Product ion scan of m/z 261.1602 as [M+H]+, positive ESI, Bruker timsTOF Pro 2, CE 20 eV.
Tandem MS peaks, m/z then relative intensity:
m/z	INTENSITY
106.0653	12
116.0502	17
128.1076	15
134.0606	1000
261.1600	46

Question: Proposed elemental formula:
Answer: C15H20N2O2
Question: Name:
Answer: rac-2-[(4aR,7aS)-octahydrocyclopenta[b][1,4]oxazine-4-carbonyl]-N-methylaniline
Question: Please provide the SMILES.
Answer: CNc1ccccc1C(=O)N1CCOC2CCCC21
